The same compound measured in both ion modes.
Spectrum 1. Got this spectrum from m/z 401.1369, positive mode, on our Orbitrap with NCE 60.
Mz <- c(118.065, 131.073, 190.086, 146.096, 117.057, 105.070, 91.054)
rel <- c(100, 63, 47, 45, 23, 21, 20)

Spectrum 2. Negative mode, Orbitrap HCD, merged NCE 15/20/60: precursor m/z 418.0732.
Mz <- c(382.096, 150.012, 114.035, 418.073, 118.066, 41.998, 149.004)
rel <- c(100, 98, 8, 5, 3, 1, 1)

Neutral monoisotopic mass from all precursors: 383.1031 from 401.1369 as [M+NH4]+; 383.1038 from 418.0732 as [M+Cl]-.
1. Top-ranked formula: C20H18ClN3O3
2. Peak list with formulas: from the [M+NH4]+ precursor, 190.086 C11H12NO2+, 146.096 C10H12N+, 131.073 C9H9N+, 118.065 C8H8N+, 117.057 C8H7N+
3. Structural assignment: CC(NC(=O)c1cc2cc(Cl)ccc2[nH]1)c1cccc(N2CCOC2=O)c1
